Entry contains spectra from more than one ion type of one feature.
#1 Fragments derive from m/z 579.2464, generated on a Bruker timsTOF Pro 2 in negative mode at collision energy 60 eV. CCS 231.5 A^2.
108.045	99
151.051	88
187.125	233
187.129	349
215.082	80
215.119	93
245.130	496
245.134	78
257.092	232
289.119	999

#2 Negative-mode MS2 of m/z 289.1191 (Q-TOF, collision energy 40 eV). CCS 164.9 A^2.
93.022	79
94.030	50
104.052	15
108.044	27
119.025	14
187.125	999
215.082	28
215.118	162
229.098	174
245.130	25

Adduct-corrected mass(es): 290.1268 from 579.2464 as [2M-H]-, 290.1264 from 289.1191 as [M-H]-.
Assigned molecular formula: C15H18N2O4. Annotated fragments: from the [2M-H]- precursor, 289.119 C15H17N2O4-; 257.092 C14H13N2O3-; 245.130 C14H17N2O2-; 187.125 C12H15N2-; 108.045 C6H6NO-. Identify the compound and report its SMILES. COc1ccnc(C(=O)N2CCC3(CC2)CC3C(=O)O)c1.
